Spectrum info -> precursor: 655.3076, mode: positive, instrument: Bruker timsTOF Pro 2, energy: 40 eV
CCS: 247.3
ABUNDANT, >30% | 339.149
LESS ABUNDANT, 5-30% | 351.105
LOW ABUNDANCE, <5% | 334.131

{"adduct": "[2M+Na]+", "neutral_mass": "316.1587", "formula": "C18H21FN2O2"}
